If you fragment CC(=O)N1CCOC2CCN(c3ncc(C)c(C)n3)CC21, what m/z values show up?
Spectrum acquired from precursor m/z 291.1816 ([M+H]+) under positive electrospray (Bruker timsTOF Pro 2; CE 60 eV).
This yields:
80.050 [0.42] [C5H6N+], 82.065 [0.13] [C5H8N+], 86.060 [0.10] [C4H8NO+], 94.066 [0.15] [C6H8N+], 100.076 [0.13] [C5H10NO+], 107.061 [1.00] [C6H7N2+], 109.076 [0.11] [C6H9N2+], 123.079 [0.14] [C8H11O+], 136.087 [0.84] [C7H10N3+], 146.086 [0.11], 147.089 [0.14], 148.088 [0.15] [C8H10N3+], 150.103 [0.11] [C8H12N3+], 161.099 [0.17], 162.103 [0.20] [C9H12N3+], 173.095 [0.10], 176.119 [0.24] [C10H14N3+], 186.103 [0.13] [C11H12N3+], 188.118 [0.58] [C11H14N3+], 206.129 [0.13] [C11H16N3O+]
Collision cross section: 163.0
